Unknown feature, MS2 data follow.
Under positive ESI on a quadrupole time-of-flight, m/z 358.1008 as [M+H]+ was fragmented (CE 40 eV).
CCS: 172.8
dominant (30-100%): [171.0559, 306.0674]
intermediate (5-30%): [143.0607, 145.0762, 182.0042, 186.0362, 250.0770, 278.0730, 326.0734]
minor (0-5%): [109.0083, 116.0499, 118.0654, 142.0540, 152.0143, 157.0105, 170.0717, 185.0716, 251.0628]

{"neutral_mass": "357.0925", "precursor_ion": "C18H14F2N3O3+", "fragments": "326.0734 C17H10F2N3O2+, 306.0674 C17H9FN3O2+, 278.0730 C16H9FN3O+, 250.0770 C15H9FN3+, 186.0362 C8H6F2NO2+, 182.0042 C8H2F2NO2+, 145.0762 C9H9N2+, 143.0607 C9H7N2+", "neutral_losses": "CH4O (methanol) to 326.0734", "formula": "C18H13F2N3O3", "rdbe": "13", "smiles": "COC(=O)c1cc(NC(=O)c2ccc(-n3cccn3)cc2)c(F)cc1F", "name": "methyl 2,4-difluoro-5-[4-(1H-pyrazol-1-yl)benzamido]benzoate"}
